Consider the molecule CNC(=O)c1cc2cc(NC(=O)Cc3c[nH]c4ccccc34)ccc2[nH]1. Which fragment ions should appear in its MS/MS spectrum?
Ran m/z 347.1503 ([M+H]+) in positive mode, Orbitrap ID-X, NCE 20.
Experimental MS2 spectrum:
130.0650 Th / 100
133.0759 Th / 12
190.0974 Th / 56
290.1291 Th / 5
347.1501 Th / 9
